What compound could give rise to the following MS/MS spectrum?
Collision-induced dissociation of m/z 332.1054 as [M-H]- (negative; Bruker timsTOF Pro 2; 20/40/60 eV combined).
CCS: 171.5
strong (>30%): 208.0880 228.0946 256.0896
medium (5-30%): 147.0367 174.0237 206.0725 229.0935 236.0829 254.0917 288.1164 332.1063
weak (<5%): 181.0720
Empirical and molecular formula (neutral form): C16H16FN3O4
Elucidated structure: COCC1(C(=O)O)CCCN1C(=O)c1cc(F)cc2nccnc12
